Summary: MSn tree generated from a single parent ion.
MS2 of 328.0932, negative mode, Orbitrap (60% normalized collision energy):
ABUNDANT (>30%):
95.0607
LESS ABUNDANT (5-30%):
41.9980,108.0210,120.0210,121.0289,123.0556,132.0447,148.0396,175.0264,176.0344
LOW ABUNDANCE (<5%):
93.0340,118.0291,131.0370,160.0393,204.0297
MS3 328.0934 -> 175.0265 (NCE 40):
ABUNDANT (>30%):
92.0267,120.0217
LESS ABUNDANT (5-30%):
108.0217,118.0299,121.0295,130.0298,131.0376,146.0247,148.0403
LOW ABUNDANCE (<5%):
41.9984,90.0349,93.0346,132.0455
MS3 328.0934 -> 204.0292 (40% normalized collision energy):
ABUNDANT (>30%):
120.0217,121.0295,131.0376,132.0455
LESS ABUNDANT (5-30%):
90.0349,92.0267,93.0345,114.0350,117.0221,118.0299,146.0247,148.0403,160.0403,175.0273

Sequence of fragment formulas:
C16H14N3O5- -(C7H9N2O2)-> C9H5NO3-
C16H14N3O5- -(C6H8N2O)-> C10H6NO4-
Which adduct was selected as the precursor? [M-H]-. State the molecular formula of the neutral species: C16H15N3O5. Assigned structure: CC(=NNC(=O)CNC(=O)c1ccc2c(c1)OCO2)c1ccco1.
